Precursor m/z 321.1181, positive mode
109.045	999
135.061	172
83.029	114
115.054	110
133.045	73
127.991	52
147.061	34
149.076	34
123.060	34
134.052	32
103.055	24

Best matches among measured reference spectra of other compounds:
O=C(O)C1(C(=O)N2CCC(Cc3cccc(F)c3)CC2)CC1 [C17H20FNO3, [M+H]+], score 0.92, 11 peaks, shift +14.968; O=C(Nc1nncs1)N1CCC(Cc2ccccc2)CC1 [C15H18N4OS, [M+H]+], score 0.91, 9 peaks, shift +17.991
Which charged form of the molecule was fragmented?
[M+H]+
Exact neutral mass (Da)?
320.1107
Formula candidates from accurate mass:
C15H17FN4OS (+0.4 ppm), C19H22Cl2 (+3.0 ppm), C10H21FO10 (-3.3 ppm), C9H20Cl2F2N6 (+4.3 ppm); 59 CHNOPSFCl formulas within 10 ppm
Molecular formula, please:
C15H17FN4OS
Fragment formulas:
149.076 C10H10F+, 147.061 C10H8F+, 135.061 C9H8F+, 133.045 C9H6F+, 127.991 C3H2N3OS+, 123.060 C8H8F+, 115.054 C9H7+, 109.045 C7H6F+
What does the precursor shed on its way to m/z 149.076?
C5H8N4OS
Which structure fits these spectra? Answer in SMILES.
O=C(Nc1nncs1)N1CCC(Cc2cccc(F)c2)CC1
Instrument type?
Bruker timsTOF Pro 2
Collision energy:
60 eV
Collision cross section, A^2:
181.2
